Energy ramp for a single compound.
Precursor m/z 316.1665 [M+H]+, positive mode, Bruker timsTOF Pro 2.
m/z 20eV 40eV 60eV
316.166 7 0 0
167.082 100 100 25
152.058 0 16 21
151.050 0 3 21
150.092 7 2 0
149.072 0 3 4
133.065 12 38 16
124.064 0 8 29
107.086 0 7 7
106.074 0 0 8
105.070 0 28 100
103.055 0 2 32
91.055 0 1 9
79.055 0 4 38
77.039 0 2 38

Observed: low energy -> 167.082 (C8H11N2O2+) base peak; high energy -> 105.070 (C8H9+) base peak.
Fragments: 167.082 C8H11N2O2+, 152.058 C7H8N2O2+, 151.050 C7H7N2O2+, 133.065 C9H9O+, 124.064 C6H8N2O+, 105.070 C8H9+, 103.055 C8H7+, 77.039 C6H5+
Formula: C17H21N3O3
Smiles: COc1cnc(C(C)(C)NC(=O)c2cc(C)cc(C)c2)[nH]c1=O
Name: N-[2-(5-methoxy-6-oxo-1,6-dihydropyrimidin-2-yl)propan-2-yl]-3,5-dimethylbenzamide
